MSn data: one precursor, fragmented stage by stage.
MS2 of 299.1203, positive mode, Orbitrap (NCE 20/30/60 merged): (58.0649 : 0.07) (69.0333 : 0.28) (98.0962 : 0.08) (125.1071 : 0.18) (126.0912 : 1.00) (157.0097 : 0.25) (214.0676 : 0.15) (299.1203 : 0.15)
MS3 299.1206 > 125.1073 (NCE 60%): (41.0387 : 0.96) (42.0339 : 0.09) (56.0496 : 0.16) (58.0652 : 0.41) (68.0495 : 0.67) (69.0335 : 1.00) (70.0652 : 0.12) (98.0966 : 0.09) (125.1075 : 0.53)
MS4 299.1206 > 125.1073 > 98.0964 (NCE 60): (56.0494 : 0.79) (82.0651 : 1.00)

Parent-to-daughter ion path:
C14H17F2N2O3+ -(C7H4F2O3)-> C7H13N2+ -(CHN)-> C6H12N+
1. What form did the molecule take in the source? [M+H]+
2. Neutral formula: C14H16F2N2O3
3. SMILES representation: C1(=O)CCCN1CC(C)NC(=O)c1c(F)ccc(O)c1F
